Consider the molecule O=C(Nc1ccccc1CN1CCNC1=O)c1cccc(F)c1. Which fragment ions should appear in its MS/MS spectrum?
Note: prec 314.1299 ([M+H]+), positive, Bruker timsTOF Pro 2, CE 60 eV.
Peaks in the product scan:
    74.0153 (53)
    75.0233 (114) C6H3+
    77.0390 (116) C6H5+
    95.0299 (999) C6H4F+
    104.0505 (105)
    109.0459 (53) C7H6F+
    123.0250 (515) C7H4FO+
    132.0452 (358)
Collision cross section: 171.6
